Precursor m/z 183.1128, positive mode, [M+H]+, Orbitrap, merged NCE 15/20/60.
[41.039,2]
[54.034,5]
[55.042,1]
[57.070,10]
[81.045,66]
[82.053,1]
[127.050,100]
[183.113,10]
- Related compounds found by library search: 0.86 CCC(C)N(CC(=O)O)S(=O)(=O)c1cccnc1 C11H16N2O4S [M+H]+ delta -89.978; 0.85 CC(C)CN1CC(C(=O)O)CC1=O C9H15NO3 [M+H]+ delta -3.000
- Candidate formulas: C9H14N2O2 (0.0 ppm), C4H15ClN6 (+4.7 ppm)
- Candidate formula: C9H14N2O2
- Substructures: carboxylic acid; pyrazole
- Any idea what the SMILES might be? CC(C)(C)n1cc(CC(=O)O)cn1
